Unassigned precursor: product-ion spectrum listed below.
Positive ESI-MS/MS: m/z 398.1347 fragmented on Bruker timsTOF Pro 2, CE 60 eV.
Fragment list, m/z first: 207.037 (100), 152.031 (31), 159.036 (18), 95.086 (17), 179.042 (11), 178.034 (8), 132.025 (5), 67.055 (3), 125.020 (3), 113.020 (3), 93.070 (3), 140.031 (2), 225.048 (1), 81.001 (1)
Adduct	[M+H]+
Formula	C18H21F2N3O3S
Groups	amide; benzene ring; pyrazole; aryl fluoride
Smiles	CS(=O)(=O)CC1CCC(NC(=O)c2ccn(-c3ccc(F)cc3F)n2)CC1
